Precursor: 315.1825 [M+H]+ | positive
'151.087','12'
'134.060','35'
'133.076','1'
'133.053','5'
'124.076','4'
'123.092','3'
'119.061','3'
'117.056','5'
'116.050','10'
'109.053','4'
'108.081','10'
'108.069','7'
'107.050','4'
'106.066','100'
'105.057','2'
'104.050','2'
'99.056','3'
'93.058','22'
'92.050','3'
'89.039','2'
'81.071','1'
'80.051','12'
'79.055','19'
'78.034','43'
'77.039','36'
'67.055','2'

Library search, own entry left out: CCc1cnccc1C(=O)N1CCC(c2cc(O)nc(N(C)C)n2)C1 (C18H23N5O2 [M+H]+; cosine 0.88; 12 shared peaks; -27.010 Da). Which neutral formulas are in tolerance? C11H28Cl2N6 (-0.1 ppm), C10H22N10S (+0.8 ppm), C17H22N4O2 (+3.0 ppm), C13H28ClFN2O3 (-6.4 ppm); 28 CHNOPSFCl formulas within 10 ppm. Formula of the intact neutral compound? C17H22N4O2. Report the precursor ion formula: C17H23N4O2+. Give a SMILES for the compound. Cc1nnc(CC2CCC(NC(=O)c3ccncc3CC)C2)o1. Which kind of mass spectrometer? Bruker timsTOF Pro 2. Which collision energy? 60 eV. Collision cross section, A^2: 177.9.
